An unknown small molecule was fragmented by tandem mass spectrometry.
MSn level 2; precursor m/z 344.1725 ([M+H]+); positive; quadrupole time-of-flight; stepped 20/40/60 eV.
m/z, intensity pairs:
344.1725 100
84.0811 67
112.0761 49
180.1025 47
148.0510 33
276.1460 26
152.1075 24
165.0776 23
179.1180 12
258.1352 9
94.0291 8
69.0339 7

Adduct [M+H]+ -> M = 344.1725 - 1.0073 = 343.1652 Da
10 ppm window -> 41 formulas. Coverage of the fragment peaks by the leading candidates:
C17H21N5O3 +2.3 ppm, 100%
C15H26N3O4P -2.5 ppm, 100%
C12H22ClN9O +4.8 ppm, 100%
C11H22N9O2P +5.3 ppm, 100%
C12H19F2N9O -8.3 ppm, 100%
Parsimony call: C17H21N5O3 (+2.3 ppm, RDBE 10) beats C15H26N3O4P, which covers the fragments equally but needs more heteroatom kinds.
How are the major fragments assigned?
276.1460 C13H18N5O2+, loss of C4H4O
180.1025 C10H14NO2+, loss of C7H8N4O
165.0776 C7H9N4O+, loss of C10H13NO2
152.1075 C9H14NO+, loss of C8H8N4O2
148.0510 C7H6N3O+, loss of C10H16N2O2
112.0761 C6H10NO+, loss of C11H12N4O2
84.0811 C5H10N+, loss of C12H12N4O3; tetrahydropyridinium (piperidine type)
Here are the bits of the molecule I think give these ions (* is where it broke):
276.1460 *c1n[nH]c(CNC(=O)C2CCCN(C(=O)C3CC3)C2)n1
180.1025 *C(=O)C1CCCN(C(=O)C2CC2)C1
165.0776 *NCc1nc(-c2ccco2)n[nH]1
152.1075 *C1CCCN(C(=O)C2CC2)C1
Pretty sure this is 1-cyclopropanecarbonyl-N-{[3-(furan-2-yl)-1H-1,2,4-triazol-5-yl]methyl}piperidine-3-carboxamide, C17H21N5O3, SMILES O=C(NCc1nc(-c2ccco2)n[nH]1)C1CCCN(C(=O)C2CC2)C1.
